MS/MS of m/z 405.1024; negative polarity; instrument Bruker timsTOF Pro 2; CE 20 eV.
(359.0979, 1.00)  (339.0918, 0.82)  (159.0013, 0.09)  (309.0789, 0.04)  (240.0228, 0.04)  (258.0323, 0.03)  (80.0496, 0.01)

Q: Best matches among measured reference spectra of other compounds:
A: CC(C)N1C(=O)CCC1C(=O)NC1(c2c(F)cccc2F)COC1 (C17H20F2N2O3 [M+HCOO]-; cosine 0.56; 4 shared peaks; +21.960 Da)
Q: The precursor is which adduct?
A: [M+HCOO]-
Q: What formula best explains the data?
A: C16H19ClF2N2O3
Q: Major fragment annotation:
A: 359.0979 C16H18ClF2N2O3-; 339.0918 C16H17ClFN2O3-; 309.0789 C15H15ClFN2O2-; 240.0228 C11H8ClFNO2-
Q: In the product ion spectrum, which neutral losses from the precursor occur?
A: CH2O2 (formic acid from the adduct) to 359.0979
Q: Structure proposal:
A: O=C(NC1CCOC1c1ccc(Cl)c(F)c1)N1CCC(F)(CO)C1
Q: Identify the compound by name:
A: rac-N-[(2R,3S)-2-(4-chloro-3-fluorophenyl)oxolan-3-yl]-3-fluoro-3-(hydroxymethyl)pyrrolidine-1-carboxamide
